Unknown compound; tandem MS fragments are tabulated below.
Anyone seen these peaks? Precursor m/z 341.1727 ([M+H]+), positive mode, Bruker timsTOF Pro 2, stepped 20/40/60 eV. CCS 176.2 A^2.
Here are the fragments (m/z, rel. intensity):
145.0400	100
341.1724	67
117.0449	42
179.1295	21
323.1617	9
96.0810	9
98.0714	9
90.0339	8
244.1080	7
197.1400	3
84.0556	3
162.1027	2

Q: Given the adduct [M+H]+, what is the neutral mass? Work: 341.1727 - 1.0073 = 340.1654 Da.
50 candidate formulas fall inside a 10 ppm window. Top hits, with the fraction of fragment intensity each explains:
C14H21FN6O3 -1.4 ppm, 97%
C17H20N6O2 +1.9 ppm, 100%
C15H25N4O3P -3.0 ppm, 97%
C12H21ClN10 +4.4 ppm, 96%
C14H24N6O2S -8.0 ppm, 97%
Since C17H20N6O2 explains more fragment intensity than any rival, it was chosen (+1.9 ppm, RDBE 11).
Assigned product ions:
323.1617 C17H19N6O+, loss of water (H2O)
244.1080 C13H14N3O2+, loss of C4H7N3
197.1400 C9H17N4O+, loss of C8H4N2O
179.1295 C9H15N4+, loss of C8H6N2O2
145.0400 C8H5N2O+, loss of C9H16N4O
117.0449 C7H5N2+, loss of C10H16N4O2
98.0714 C4H8N3+, loss of C13H13N3O2
96.0810 C6H10N+, loss of C11H11N5O2
90.0339 C6H4N+, loss of C11H17N5O2
Fragments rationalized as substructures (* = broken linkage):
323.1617 *C1(Cc2nncn2C)CCCN(C(=O)c2cccc3[nH]cnc23)C1
244.1080 *C1(O)CCCN(C(=O)c2cccc3[nH]cnc23)C1
197.1400 *N1CCCC(O)(Cc2nncn2C)C1
179.1295 *N1CCCC(*)(Cc2nncn2C)C1
Spectrum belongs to 1-(1H-1,3-benzodiazole-4-carbonyl)-3-[(4-methyl-4H-1,2,4-triazol-3-yl)methyl]piperidin-3-ol (C17H20N6O2); structure given as Cn1cnnc1CC1(O)CCCN(C(=O)c2cccc3[nH]cnc23)C1.
WARNING: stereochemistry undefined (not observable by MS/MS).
